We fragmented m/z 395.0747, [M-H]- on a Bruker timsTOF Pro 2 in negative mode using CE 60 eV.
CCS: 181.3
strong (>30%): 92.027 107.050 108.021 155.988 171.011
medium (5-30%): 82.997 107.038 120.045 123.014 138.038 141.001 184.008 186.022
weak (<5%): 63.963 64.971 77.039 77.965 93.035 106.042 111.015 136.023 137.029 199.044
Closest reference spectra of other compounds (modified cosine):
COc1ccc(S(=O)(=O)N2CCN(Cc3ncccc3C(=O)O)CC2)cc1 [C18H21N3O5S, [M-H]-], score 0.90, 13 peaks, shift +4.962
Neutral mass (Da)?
396.0814
Which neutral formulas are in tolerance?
C17H20N2O5S2 (+1.5 ppm), C11H22FO12P (-3.3 ppm), C19H21ClO5S (+5.4 ppm), C13H22ClN4O4PS (+8.0 ppm), C28H12O3 (+8.4 ppm); 220 CHNOPSFCl formulas within 10 ppm
Anyone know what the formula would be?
C17H20N2O5S2
Identify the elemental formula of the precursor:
C17H19N2O5S2-
Can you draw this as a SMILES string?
COc1ccc(S(=O)(=O)N2CCN(Cc3ccsc3C(=O)O)CC2)cc1
Identified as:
3-{[4-(4-methoxybenzenesulfonyl)piperazin-1-yl]methyl}thiophene-2-carboxylic acid
